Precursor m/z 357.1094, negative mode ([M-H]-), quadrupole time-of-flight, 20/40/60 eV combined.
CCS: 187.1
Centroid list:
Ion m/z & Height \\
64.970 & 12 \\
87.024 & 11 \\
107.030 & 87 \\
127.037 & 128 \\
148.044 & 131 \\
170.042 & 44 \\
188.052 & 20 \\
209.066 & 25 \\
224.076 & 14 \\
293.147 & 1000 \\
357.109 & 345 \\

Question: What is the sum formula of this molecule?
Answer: C16H20F2N2O3S
Question: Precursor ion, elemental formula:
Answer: C16H19F2N2O3S-
Question: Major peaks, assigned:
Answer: 170.042 C8H6F2NO-; 148.044 C5H10NO2S-; 127.037 C7H5F2-; 107.030 C7H4F-
Question: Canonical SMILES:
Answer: O=C(c1ccc(C(F)F)cc1)N1CC(S(=O)(=O)NC2CCCC2)C1
